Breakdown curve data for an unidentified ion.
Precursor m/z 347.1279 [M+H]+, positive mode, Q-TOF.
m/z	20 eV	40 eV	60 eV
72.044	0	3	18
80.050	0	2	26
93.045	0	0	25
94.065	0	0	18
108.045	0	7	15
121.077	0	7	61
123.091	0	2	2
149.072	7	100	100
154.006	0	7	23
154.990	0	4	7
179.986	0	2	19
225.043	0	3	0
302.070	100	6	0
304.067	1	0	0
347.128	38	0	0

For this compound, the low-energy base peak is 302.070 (C15H13ClN3O2+) and the high-energy base peak is 149.072 (C8H9N2O+).
- Write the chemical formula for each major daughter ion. 302.070 C15H13ClN3O2+; 179.986 C8H3ClNO2+; 154.006 C7H5ClNO+; 149.072 C8H9N2O+; 121.077 C7H9N2+; 93.045 C5H5N2+; 72.044 C3H6NO+
- Candidate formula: C17H19ClN4O2
- What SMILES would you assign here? Cc1ncc(C(=O)Nc2ccc(C(=O)N(C)C)c(Cl)c2)c(CC)n1
- What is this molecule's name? N-[3-chloro-4-(dimethylcarbamoyl)phenyl]-4-ethyl-2-methylpyrimidine-5-carboxamide
